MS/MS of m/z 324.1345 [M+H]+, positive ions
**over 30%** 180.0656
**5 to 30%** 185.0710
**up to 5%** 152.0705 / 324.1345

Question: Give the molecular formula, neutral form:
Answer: C18H17N3O3
Question: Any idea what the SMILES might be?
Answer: Cc1cc(=O)c(OCC(=O)Nc2cccc3cccnc23)cn1C
Question: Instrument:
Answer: Orbitrap ID-X
Question: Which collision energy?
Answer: NCE 20
